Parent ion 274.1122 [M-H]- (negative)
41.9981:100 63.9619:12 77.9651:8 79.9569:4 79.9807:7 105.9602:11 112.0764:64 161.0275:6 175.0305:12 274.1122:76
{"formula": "C12H21NO4S", "precursor_ion": "C12H20NO4S-", "diagnostic_ions": "41.9981 = cyanate", "smiles": "C1CCC(C(=O)NS(=O)(=O)CC2CCCCO2)C1", "instrument": "Orbitrap ID-X", "collision_energy": "NCE 45"}
